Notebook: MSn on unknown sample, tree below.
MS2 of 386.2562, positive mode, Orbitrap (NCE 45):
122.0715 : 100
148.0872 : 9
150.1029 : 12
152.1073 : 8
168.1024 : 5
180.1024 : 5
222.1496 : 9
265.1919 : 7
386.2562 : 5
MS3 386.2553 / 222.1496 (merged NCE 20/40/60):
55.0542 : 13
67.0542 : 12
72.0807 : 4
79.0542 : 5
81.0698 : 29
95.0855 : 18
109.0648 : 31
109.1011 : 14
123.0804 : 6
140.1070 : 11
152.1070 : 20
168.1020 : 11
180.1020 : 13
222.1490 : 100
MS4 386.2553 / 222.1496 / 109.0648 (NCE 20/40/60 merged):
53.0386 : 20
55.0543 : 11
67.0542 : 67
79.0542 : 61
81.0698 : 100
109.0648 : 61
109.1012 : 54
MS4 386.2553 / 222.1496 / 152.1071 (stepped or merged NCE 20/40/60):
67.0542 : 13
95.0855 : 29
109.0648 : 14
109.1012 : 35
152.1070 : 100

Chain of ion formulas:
C21H32N5O2+, minus C8H12N4 gives C13H20NO2+, minus C6H11NO gives C7H9O+
C21H32N5O2+, minus C8H12N4 gives C13H20NO2+, minus C4H6O gives C9H14NO+
adduct: [M+H]+
formula: C21H31N5O2
class: Diazinanes / Piperazines
smiles: C1CN(CCCCN2C(=O)CC3(CCCC3)CC2=O)CCN1c1ncccn1
name: buspirone
